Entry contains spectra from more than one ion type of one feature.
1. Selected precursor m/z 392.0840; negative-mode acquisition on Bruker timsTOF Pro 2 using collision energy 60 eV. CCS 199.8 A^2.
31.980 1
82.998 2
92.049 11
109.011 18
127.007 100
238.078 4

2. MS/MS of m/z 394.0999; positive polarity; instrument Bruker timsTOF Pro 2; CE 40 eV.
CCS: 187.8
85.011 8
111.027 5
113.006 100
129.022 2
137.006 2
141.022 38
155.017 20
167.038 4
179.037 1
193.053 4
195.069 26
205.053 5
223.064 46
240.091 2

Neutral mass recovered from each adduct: 393.0913 from 392.0840 as [M-H]-, 393.0926 from 394.0999 as [M+H]+.
Molecular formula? C18H20ClN3O3S. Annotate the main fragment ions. from the [M+H]+ precursor, 223.064 C11H12ClN2O+, 195.069 C10H12ClN2+, 155.017 C7H7O2S+, 141.022 C6H6ClN2+, 85.011 C4H5S+. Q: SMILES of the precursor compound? O=C(O)CC(NC(=O)C1CCN(c2ccc(Cl)cn2)CC1)c1cccs1.
